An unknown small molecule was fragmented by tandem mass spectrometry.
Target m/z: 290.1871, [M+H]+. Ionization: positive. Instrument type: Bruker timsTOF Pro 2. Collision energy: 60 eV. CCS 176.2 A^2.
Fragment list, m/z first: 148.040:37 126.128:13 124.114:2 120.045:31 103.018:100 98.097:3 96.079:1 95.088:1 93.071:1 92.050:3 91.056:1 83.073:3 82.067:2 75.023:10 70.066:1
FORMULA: C16H23N3O2
SMILES: c1cc(C(N)=O)ccc1C(=O)NCCC1CCCN(C)C1
